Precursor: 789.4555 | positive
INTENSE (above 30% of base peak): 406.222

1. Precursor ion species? [2M+Na]+
2. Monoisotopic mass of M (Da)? 383.2321
3. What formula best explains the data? C21H29N5O2
4. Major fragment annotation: 406.222 C21H29N5NaO2+
5. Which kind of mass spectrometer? Bruker timsTOF Pro 2
6. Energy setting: 60 eV
7. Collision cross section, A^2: 282.7
